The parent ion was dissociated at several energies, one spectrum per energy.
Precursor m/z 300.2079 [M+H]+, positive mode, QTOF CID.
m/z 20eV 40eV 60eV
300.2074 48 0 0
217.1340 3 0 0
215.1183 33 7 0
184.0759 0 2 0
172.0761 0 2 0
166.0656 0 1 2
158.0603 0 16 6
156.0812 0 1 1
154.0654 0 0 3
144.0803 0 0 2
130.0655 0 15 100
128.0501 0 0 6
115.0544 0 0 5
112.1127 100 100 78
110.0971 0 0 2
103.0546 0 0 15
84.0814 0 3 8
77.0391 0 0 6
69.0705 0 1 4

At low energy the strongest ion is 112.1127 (C7H14N+), but at high energy 130.0655 (C9H8N+) outgrows it.
{"fragments": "215.1183 C13H15N2O+; 158.0603 C10H8NO+; 130.0655 C9H8N+; 112.1127 C7H14N+", "formula": "C18H25N3O", "smiles": "CN(CCN1CCCCC1)Cc1cc(=O)[nH]c2ccccc12", "name": "4-({methyl[2-(piperidin-1-yl)ethyl]amino}methyl)-1,2-dihydroquinolin-2-one"}
